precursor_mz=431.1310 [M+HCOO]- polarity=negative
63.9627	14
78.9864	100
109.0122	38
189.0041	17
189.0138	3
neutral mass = 386.1334
candidate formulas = C17H26N2O4S2 (-1.6 ppm), C25H19FO3 (+2.5 ppm), C18H24F2N2OS2 (+7.7 ppm), C15H23FN6OS2 (-8.0 ppm); 136 CHNOPSFCl formulas within 10 ppm
formula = C17H26N2O4S2
smiles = CC(C)(C)C1NC(=O)CCC1NC(=O)c1cc(CS(C)(=O)=O)c(C)s1
name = N-[(2S,3R)-2-tert-butyl-6-oxopiperidin-3-yl]-4-(methanesulfonylmethyl)-5-methylthiophene-2-carboxamide
instrument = Bruker timsTOF Pro 2
collision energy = 60 eV
ccs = 201.6
